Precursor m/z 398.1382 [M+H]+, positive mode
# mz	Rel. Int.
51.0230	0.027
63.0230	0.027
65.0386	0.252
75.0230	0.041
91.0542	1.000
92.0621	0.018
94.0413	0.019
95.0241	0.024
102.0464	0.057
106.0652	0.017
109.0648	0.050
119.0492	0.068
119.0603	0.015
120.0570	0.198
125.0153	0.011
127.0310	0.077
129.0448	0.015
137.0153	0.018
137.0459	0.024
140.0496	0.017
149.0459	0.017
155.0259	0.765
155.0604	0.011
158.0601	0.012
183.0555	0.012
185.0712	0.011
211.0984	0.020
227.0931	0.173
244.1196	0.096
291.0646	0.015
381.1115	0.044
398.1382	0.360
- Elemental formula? C20H20ClN5O2
- Main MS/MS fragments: 155.0259 C8H8ClO+, 91.0542 C7H7+, 65.0386 C5H5+
- Anyone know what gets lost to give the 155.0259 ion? C12H13N5O
- Top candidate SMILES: NC(=O)c1cnc(NCCc2ccc(O)c(Cl)c2)nc1NCc1ccccc1
- MS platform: Orbitrap ID-X, MSn scans merged into one pseudo-MS2
- CE: stepped or merged NCE 20/40/45/60
